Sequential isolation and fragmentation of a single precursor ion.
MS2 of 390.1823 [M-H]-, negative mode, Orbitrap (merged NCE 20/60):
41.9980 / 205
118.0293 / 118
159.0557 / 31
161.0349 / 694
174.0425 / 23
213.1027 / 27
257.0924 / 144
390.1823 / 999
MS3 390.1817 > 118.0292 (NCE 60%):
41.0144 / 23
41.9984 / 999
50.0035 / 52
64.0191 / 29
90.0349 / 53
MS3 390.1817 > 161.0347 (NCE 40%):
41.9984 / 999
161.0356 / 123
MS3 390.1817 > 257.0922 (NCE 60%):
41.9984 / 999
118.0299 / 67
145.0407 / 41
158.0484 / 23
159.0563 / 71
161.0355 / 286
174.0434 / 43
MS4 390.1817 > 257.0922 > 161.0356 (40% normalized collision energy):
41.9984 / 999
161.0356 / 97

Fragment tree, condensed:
C23H24N3O3- -(C15H19NO)-> C8H5N2O2-
C23H24N3O3- -(C9H11N)-> C14H13N2O3- -(C6H8O)-> C8H5N2O2-
Question: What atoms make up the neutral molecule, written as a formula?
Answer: C23H25N3O3
Question: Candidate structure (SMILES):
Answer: O=C(CCCCCn1c(=O)[nH]c2ccccc2c1=O)N1CCc2ccccc2C1
